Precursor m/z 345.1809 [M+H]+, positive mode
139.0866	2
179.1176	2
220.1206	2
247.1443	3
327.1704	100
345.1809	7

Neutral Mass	344.1736
Candidate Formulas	C19H24N2O4 (0.0 ppm), C15H28F3O3P (+2.3 ppm), C14H24F4N2O3 (+3.8 ppm); 25 CHNOPSFCl formulas within 5 ppm
Formula	C19H24N2O4
Groups	amide; alcohol; tertiary amine; benzene ring; piperazine; furan
Smiles	Cc1ccccc1OCC(=O)N1CCN(CC(O)c2ccco2)CC1
Instrument	Orbitrap ID-X
Collision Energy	NCE 20%
